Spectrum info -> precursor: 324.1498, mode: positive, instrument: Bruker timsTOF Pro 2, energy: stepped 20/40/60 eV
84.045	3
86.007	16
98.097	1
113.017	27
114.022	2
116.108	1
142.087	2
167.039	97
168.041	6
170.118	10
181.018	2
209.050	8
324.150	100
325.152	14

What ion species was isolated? [M+H]+. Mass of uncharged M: 323.1416. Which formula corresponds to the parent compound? C14H21N5O2S. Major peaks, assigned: 209.050 C8H9N4OS+; 170.118 C9H16NO2+; 167.039 C6H7N4S+. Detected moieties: amide; morpholine; imidazole. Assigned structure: Cc1cn2nc(NCCC(=O)N3CC(C)OC(C)C3)sc2n1.
